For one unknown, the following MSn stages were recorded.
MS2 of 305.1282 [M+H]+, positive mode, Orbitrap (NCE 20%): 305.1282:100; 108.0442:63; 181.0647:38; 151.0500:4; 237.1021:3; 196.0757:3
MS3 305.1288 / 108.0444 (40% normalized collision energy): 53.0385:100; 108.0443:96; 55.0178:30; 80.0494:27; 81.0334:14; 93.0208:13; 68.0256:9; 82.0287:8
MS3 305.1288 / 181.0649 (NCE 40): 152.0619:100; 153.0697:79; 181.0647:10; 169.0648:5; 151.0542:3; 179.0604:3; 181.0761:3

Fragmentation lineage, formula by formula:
C19H17N2O2+, minus C13H11NO gives C6H6NO+
C19H17N2O2+, minus C6H8N2O gives C13H9O+
formula	C19H16N2O2
smiles	c1ccccc1-c1ccc(C(=O)NN=C(C)c2ccco2)cc1
